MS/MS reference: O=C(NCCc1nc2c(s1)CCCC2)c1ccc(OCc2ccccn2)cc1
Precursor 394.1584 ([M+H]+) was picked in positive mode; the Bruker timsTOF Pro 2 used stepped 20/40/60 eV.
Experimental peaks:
394.159 ... 64% = C22H24N3O2S+
229.098 ... 4% = C13H13N2O2+
212.071 ... 94% = C13H10NO2+
184.076 ... 11% = C12H10NO+
166.069 ... 100% = C9H12NS+
156.082 ... 9% = C11H10N+
138.038 ... 6% = C7H8NS+
92.050 ... 61% = C6H6N+
